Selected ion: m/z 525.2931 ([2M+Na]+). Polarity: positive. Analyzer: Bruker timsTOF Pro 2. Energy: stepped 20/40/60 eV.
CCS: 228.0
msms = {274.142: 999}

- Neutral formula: C14H21NO3
- Key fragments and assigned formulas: 274.142 C14H21NNaO3+
